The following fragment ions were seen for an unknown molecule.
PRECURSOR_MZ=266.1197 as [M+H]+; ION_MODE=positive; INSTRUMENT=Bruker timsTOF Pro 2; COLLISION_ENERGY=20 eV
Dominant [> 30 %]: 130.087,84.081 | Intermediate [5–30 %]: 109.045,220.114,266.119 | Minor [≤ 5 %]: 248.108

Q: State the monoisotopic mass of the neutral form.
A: 265.1114
Q: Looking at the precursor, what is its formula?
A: C14H17FNO3+
Q: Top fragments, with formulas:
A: 130.087 C6H12NO2+; 109.045 C7H6F+; 84.081 C5H10N+
Q: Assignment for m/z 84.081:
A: C5H10N+
Q: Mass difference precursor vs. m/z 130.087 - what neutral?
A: C8H5FO
Q: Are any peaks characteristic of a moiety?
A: 109.045 = fluorobenzyl, 84.081 = tetrahydropyridinium (piperidine type)
Q: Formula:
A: C14H16FNO3
Q: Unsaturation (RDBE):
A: 7
Q: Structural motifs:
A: carboxylic acid, amide, benzene ring, piperidine, aryl fluoride
Q: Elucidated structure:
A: O=C(O)C1CCCCN1C(=O)Cc1ccc(F)cc1
